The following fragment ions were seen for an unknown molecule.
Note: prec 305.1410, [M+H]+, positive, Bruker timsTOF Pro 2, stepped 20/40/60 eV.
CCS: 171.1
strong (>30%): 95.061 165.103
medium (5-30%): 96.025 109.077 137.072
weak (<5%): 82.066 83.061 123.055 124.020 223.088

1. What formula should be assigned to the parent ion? C15H18FN4O2+
2. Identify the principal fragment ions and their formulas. 165.103 C9H13N2O+, 96.025 C5H3FN+, 95.061 C5H7N2+, 83.061 C4H7N2+
3. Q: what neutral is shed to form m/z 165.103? C6H5FN2O
4. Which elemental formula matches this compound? C15H17FN4O2
5. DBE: 9
6. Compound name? 5-fluoro-N-[(2R,3S)-2-(1-methyl-1H-pyrazol-4-yl)oxan-3-yl]pyridine-2-carboxamide
7. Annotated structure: Cn1cc(C2OCCCC2NC(=O)c2ccc(F)cn2)cn1
